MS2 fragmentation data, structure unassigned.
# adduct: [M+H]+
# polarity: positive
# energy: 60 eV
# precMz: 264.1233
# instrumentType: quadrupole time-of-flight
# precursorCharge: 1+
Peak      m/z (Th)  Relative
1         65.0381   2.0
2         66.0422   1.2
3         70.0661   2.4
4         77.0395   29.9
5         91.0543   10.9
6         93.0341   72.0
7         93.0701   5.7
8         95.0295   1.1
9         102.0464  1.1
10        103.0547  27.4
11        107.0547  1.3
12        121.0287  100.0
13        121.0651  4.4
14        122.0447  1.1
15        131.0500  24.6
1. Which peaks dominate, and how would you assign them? 131.0500 C9H7O+, 121.0287 C7H5O2+, 103.0547 C8H7+, 93.0341 C6H5O+, 77.0395 C6H5+
2. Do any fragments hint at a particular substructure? 77.0395 = phenyl; 70.0661 = pyrrolinium (proline/pyrrolidine immonium)
3. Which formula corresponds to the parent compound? C14H17NO4
4. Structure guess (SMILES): CCOc1ccccc1C(=O)N1CCCC1C(=O)O
5. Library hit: 1-(2-ethoxybenzoyl)pyrrolidine-2-carboxylic acid
